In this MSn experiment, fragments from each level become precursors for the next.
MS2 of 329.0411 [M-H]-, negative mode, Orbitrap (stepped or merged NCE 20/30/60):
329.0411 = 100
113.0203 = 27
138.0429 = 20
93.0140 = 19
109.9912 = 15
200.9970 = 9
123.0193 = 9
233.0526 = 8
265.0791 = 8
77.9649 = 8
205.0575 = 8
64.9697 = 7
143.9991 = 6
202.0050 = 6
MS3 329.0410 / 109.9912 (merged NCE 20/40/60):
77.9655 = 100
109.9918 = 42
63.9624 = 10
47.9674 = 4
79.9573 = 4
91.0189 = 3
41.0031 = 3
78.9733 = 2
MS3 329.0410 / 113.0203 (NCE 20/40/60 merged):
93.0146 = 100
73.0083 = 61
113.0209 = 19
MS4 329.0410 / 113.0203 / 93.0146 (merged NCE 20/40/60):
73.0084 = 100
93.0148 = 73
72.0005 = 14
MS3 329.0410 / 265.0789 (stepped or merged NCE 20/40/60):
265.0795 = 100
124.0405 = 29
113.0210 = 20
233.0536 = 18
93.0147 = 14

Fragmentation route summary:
C13H11F2N2O4S-, minus C7H8N2O4S gives C6H3F2-, minus FH gives C6H2F-
C13H11F2N2O4S-, minus O2S gives C13H11F2N2O2-
FORMULA: C13H12F2N2O4S
SMILES: COC(=O)C1=CN(Cc2cc(F)cc(F)c2)S(=O)(=O)N=C1C
